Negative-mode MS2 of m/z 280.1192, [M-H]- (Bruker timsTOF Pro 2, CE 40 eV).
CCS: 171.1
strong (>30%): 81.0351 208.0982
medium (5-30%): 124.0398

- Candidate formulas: C14H19NO5 (+0.5 ppm), C9H20ClN5O3 (+3.6 ppm), C12H24FNOS2 (-6.6 ppm), C12H18F3NO3 (+9.2 ppm); 15 CHNOPSFCl formulas within 10 ppm
- Formula: C14H19NO5
- Assign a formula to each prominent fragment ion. 208.0982 C11H14NO3-; 124.0398 C6H6NO2-; 81.0351 C5H5O-
- Candidate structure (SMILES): c1(C)cc(C(=O)N(CCC(=O)O)CC2CCCO2)co1
